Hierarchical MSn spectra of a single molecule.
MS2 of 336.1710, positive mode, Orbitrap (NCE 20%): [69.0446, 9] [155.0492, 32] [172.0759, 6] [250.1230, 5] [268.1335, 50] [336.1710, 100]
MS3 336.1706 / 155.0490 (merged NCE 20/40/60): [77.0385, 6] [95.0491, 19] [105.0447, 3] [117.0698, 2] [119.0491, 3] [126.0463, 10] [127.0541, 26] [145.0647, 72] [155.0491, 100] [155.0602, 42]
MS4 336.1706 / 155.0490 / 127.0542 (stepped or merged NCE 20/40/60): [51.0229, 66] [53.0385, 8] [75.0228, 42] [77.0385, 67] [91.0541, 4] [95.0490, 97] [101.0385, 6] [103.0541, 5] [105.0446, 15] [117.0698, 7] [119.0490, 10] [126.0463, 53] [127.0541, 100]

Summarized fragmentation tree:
C20H22N3O2+, minus C9H15N3O gives C11H7O+, minus CO gives C10H7+
1. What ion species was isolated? [M+H]+
2. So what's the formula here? C20H21N3O2
3. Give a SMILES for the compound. O=C(NC1CC(Cn2ccnc2)CC1O)c1ccc2ccccc2c1
